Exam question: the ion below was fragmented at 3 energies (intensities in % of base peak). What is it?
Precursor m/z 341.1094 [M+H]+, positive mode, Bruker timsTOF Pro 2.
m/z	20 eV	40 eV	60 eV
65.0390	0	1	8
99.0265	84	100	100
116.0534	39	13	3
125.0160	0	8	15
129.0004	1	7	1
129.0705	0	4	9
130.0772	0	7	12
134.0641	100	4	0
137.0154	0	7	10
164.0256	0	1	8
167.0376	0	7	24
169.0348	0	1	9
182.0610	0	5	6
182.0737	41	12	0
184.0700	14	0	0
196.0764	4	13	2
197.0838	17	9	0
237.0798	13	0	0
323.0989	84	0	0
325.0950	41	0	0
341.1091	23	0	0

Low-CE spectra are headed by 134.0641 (C5H12NOS+); high-CE spectra are headed by 99.0265 (C5H7S+).
{"fragments": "323.0989 C16H20ClN2OS+; 237.0798 C12H14ClN2O+; 197.0838 C10H14ClN2+; 182.0737 C10H13ClN+; 167.0376 C8H8ClN2+; 134.0641 C5H12NOS+; 130.0772 C10H10+; 125.0160 C7H6Cl+", "formula": "C16H21ClN2O2S", "smiles": "O=C(NCC1(O)CCSC1)NCC1(c2ccc(Cl)cc2)CC1"}
